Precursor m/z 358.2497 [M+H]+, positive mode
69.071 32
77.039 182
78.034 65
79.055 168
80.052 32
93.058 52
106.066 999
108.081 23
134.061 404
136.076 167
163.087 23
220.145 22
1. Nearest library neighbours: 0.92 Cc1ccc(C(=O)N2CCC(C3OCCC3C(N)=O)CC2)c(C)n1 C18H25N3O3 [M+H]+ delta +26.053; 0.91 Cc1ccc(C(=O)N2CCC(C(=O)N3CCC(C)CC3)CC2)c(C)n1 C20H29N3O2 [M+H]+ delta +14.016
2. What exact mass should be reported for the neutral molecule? 357.2416
3. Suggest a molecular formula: C21H31N3O2
4. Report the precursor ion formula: C21H32N3O2+
5. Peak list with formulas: 136.076 C8H10NO+; 134.061 C8H8NO+; 106.066 C7H8N+; 79.055 C6H7+; 77.039 C6H5+
6. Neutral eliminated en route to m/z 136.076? C13H22N2O
7. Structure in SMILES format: O=C(c1cncc(CC)c1)N1CCC(NC(=O)CC2CCCC(C)C2)C1
8. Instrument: Bruker timsTOF Pro 2
9. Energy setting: 60 eV
10. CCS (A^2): 195.8
